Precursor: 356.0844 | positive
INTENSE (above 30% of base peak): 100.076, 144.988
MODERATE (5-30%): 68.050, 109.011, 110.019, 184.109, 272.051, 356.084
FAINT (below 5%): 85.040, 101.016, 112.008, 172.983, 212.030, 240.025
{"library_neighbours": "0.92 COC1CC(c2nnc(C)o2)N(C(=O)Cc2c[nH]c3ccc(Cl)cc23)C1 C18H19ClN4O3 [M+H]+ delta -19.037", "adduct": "[M+H]+", "formula": "C15H18ClN3O3S", "groups": "amide, methoxy, pyrrolidine, thiophene, aryl chloride", "smiles": "COC1CC(c2nnc(C)o2)N(C(=O)C(C)c2ccc(Cl)s2)C1", "instrument": "Bruker timsTOF Pro 2", "collision_energy": "20/40/60 eV combined"}
